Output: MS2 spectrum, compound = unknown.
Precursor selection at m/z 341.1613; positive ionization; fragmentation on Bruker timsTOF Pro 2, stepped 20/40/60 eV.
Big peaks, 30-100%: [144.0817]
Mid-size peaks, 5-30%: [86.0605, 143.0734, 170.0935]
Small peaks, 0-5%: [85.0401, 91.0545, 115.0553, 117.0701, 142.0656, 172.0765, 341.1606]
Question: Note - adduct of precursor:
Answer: [M+H]+
Question: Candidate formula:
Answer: C18H20N4O3
Question: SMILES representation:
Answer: n1nc(C)oc1C1COCCN1C(=O)Cc1c[nH]c2c(C)cccc12
